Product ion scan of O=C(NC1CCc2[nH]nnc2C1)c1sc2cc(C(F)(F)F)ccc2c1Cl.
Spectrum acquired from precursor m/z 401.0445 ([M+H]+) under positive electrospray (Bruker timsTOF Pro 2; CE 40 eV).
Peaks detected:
strong (>30%): 94.066 262.955
medium (5-30%): 77.039 122.072 234.960 279.981
weak (<5%): 93.058 216.969
